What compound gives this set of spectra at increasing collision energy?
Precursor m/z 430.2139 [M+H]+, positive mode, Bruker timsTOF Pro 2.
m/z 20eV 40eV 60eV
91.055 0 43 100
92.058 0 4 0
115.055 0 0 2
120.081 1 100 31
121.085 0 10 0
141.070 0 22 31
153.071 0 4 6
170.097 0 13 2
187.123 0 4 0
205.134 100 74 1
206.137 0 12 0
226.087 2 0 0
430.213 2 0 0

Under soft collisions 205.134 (C12H17N2O+) leads; under hard collisions 91.055 (C7H7+) leads.
- Interpreted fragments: 205.134 C12H17N2O+, 170.097 C12H12N+, 141.070 C11H9+, 120.081 C8H10N+, 91.055 C7H7+
- Candidate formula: C26H27N3O3
- Annotation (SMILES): CN(C(=O)CNC(=O)Cc1cccc2ccccc12)C1CCN(Cc2ccccc2)C1=O
